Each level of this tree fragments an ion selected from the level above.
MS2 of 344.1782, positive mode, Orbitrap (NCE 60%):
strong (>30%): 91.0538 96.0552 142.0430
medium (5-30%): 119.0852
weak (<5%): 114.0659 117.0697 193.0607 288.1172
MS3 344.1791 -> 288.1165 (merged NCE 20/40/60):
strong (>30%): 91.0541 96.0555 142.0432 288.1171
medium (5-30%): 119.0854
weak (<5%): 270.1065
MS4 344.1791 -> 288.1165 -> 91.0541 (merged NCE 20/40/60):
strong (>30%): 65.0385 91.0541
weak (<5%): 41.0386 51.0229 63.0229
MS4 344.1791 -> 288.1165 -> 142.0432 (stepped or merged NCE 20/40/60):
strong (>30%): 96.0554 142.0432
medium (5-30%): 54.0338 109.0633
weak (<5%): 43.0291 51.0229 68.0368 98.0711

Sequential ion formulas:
C19H26N3OS+ -(C4H8)-> C15H18N3OS+ -(C8H11N3OS)-> C7H7+
C19H26N3OS+ -(C4H8)-> C15H18N3OS+ -(C10H10O)-> C5H8N3S+
Q: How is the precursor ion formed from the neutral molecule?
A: [M+H]+
Q: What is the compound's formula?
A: C19H25N3OS
Q: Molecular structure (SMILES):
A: c12nn(C(C)(C)C)c(NC(=O)C(CC)c3ccccc3)c1CSC2
